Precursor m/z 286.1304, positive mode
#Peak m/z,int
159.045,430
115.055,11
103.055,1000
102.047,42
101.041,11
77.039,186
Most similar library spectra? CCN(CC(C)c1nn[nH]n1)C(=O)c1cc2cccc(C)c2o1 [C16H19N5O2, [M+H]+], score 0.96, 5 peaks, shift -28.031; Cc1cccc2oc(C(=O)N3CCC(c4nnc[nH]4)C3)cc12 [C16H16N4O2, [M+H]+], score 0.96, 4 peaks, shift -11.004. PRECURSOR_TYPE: [M+H]+. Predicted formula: C14H15N5O2. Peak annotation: 159.045 C10H7O2+; 103.055 C8H7+; 102.047 C8H6+; 77.039 C6H5+. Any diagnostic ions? 77.039 = phenyl. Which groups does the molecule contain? amide, benzene ring, furan. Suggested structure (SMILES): Cc1cccc2cc(C(=O)NCCCc3nn[nH]n3)oc12. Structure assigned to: 7-methyl-N-[3-(2H-1,2,3,4-tetrazol-5-yl)propyl]-1-benzofuran-2-carboxamide. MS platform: Bruker timsTOF Pro 2. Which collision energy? 60 eV. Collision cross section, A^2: 171.0.
